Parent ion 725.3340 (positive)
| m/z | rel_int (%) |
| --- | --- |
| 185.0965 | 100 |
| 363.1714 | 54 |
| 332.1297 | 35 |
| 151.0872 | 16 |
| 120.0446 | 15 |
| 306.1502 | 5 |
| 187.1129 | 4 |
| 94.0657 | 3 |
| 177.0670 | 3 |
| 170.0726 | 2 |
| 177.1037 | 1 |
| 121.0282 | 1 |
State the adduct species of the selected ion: [2M+H]+
Which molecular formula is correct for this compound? C22H22N2O3
Looking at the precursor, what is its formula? C44H45N4O6+
Determine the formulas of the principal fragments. 363.1714 C22H23N2O3+; 332.1297 C21H18NO3+; 306.1502 C20H20NO2+; 187.1129 C13H15O+; 185.0965 C13H13O+; 151.0872 C8H11N2O+; 120.0446 C7H6NO+; 94.0657 C6H8N+
SMILES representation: CNC(=O)c1ccc(NC(=O)C(C)c2ccc3cc(OC)ccc3c2)cc1
Instrument: Bruker timsTOF Pro 2
Which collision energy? 60 eV
Collision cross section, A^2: 263.0
